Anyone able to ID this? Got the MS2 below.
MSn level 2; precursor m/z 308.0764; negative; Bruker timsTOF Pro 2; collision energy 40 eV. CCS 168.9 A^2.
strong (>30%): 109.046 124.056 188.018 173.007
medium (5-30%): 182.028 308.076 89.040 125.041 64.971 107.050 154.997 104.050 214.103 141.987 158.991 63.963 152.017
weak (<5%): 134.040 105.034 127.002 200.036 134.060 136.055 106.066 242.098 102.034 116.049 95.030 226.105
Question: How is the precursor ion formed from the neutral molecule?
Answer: [M-H]-
Question: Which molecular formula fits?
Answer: C15H16FNO3S
Question: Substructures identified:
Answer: alcohol, sulfonamide, benzene ring, aryl fluoride
Question: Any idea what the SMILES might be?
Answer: Cc1c(F)cccc1S(=O)(=O)NCc1cccc(CO)c1
